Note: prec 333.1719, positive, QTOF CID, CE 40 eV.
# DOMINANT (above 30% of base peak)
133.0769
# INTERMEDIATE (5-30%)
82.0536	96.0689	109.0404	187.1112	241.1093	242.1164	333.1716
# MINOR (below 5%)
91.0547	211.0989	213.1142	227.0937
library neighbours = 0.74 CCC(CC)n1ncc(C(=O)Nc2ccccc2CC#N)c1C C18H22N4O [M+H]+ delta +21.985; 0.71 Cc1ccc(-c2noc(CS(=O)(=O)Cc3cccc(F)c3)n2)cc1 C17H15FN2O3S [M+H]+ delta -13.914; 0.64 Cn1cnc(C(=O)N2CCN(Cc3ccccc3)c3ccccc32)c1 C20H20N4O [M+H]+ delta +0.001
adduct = [M+H]+
candidate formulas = C20H20N4O (+2.7 ppm), C20H28S2 (+4.2 ppm), C11H26ClFN4O4 (+5.9 ppm); 42 CHNOPSFCl formulas within 10 ppm
formula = C20H20N4O
fragments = 242.1164 C13H14N4O+; 241.1093 C13H13N4O+; 133.0769 C8H9N2+
neutral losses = C7H8 (toluene) to 241.1093
smiles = Cn1cncc1C(=O)N1CCN(Cc2ccccc2)c2ccccc21
name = 1-benzyl-4-(1-methyl-1H-imidazole-5-carbonyl)-1,2,3,4-tetrahydroquinoxaline
